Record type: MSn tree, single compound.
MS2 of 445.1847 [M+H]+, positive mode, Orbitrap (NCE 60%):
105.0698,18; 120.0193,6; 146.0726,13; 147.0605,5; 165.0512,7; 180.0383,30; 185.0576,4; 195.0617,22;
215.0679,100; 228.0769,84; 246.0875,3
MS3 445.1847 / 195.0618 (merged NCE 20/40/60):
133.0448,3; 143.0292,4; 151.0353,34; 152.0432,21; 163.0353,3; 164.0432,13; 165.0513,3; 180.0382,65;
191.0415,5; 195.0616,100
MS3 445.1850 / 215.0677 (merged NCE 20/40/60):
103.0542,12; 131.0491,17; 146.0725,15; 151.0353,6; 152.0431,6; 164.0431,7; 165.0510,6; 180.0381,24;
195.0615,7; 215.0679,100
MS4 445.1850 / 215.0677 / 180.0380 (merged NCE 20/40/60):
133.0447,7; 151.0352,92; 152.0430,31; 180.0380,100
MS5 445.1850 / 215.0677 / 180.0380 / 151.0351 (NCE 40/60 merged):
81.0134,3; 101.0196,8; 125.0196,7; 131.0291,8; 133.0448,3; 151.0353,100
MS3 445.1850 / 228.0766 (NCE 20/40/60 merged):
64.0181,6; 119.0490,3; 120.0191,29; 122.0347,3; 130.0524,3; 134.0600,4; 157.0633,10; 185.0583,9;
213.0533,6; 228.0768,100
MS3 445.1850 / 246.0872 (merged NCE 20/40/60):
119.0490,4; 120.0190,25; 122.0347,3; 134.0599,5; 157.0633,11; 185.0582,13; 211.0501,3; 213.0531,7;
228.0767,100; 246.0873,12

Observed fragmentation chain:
C23H24F3N4O2+, minus C12H15FN4O gives C11H9F2O+
C23H24F3N4O2+, minus C12H14N4O gives C11H10F3O+, minus CH4F gives C10H6F2O+, minus CHO gives C9H5F2+
C23H24F3N4O2+, minus C11H14F3N gives C12H10N3O2+
- Elemental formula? C23H23F3N4O2
- SMILES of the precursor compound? COc1ccc(C2CC(C(F)(F)F)n3ncc(C(=O)NCCc4ccccc4)c3N2)cc1
